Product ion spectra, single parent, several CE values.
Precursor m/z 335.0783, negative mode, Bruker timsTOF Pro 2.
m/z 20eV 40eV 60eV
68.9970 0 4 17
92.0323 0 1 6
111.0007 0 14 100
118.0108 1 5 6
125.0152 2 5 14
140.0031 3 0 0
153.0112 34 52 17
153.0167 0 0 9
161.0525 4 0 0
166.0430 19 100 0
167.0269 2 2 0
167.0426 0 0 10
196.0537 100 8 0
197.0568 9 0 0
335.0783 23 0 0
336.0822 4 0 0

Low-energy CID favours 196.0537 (C10H11ClNO-), whereas high-energy CID favours 111.0007 (C6H4Cl-).
ADDUCT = [M-H]-
FRAGMENTS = 196.0537 C10H11ClNO-, 166.0430 C9H9ClN-, 153.0112 C8H6ClO-, 111.0007 C6H4Cl-, 68.9970 C3HO2-
FORMULA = C14H16ClF3N2O2
SMILES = CC(NC(=O)N1CCOC(c2ccc(Cl)cc2)C1)C(F)(F)F
NAME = (2S)-2-(4-chlorophenyl)-N-[(2S)-1,1,1-trifluoropropan-2-yl]morpholine-4-carboxamide
